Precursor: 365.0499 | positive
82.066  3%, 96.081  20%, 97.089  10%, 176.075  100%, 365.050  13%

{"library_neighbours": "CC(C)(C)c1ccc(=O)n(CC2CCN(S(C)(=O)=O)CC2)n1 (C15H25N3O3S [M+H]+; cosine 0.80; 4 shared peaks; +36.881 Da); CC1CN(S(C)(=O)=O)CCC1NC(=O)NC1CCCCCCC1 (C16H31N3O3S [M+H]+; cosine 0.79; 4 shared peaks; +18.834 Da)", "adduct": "[M+H]+", "formula": "C14H18Cl2N2O3S", "rdbe": "6", "smiles": "CS(=O)(=O)CCN1CCCC1C(=O)Nc1cc(Cl)cc(Cl)c1", "instrument": "Bruker timsTOF Pro 2", "collision_energy": "stepped 20/40/60 eV", "ccs": "187.1"}
